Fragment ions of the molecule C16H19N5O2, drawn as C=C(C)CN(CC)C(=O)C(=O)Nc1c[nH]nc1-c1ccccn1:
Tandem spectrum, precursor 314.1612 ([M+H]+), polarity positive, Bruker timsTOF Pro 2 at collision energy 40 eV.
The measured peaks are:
104.0501, 3
117.0578, 6
131.0609, 18
159.0579, 2
187.0621, 100
